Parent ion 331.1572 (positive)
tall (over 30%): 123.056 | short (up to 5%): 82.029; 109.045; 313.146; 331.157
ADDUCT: [M+H]+
NEUTRAL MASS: 330.1492
FORMULA: C17H19FN4O2
DIAGNOSTIC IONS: 109.045 = fluorobenzyl
RDBE: 10
GROUPS: amide; lactam; benzene ring; pyrazole; aryl fluoride
SMILES: N1(Cc2ccc(F)cc2)CCC(NC(=O)c2cnn(C)c2C)C1=O
NAME: N-{1-[(4-fluorophenyl)methyl]-2-oxopyrrolidin-3-yl}-1,5-dimethyl-1H-pyrazole-4-carboxamide
INSTRUMENT: Bruker timsTOF Pro 2
COLLISION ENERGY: 20/40/60 eV combined
CCS: 180.4
